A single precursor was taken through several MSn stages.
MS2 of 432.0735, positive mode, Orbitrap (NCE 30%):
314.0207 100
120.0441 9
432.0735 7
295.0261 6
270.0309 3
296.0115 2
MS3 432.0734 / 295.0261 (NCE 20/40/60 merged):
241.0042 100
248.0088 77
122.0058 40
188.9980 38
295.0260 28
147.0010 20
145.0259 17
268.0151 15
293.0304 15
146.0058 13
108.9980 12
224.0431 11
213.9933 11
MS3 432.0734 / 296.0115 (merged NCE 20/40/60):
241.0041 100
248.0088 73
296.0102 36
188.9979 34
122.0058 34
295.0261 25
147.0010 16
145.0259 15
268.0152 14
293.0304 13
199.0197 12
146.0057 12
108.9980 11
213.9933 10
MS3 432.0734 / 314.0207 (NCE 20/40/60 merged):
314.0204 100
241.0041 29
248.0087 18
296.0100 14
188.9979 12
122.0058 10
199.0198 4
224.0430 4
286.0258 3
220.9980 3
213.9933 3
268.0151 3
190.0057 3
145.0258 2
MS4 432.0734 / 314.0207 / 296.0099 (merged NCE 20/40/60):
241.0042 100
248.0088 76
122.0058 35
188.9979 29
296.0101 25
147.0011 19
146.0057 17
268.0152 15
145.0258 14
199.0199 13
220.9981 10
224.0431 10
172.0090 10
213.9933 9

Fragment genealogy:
C19H13F3N5O2S+, minus C7H7NO2 gives C12H6F3N4S+
C19H13F3N5O2S+, minus C7H8N2O gives C12H5F3N3OS+
1. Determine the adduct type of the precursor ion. [M+H]+
2. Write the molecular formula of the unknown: C19H12F3N5O2S
3. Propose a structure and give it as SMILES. O=C(NN=Cc1cccc(O)c1)c1cc2nc(-c3cccs3)cc(C(F)(F)F)n2n1
